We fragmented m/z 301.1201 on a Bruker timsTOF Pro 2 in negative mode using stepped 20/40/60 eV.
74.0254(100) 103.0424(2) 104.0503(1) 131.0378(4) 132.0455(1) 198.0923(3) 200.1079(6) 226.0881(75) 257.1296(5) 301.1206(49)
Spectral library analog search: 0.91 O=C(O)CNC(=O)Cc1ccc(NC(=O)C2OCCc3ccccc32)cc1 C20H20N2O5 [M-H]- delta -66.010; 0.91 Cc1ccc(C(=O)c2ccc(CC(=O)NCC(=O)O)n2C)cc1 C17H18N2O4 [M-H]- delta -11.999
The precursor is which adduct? [M-H]-
What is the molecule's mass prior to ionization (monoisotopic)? 302.1267
Write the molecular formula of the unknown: C16H18N2O4
Label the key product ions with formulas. 257.1296 C15H17N2O2-; 226.0881 C14H12NO2-; 200.1079 C13H14NO-; 131.0378 C8H5NO-; 74.0254 C2H4NO2-
Assigned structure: O=C(O)CNC(=O)Cc1ccc(NC(=O)C2CC=CC2)cc1
